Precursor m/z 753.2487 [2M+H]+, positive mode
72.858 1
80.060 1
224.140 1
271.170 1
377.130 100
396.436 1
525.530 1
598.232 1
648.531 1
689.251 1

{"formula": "C17H20N4O4S", "groups": "amide; methoxy; urea; benzene ring; pyrrolidine; thiazole", "smiles": "COc1cc(C(=O)N2CCC(NC(N)=O)C2)ccc1OCc1cscn1", "instrument": "Bruker timsTOF Pro 2", "collision_energy": "20 eV", "ccs": "256.9"}
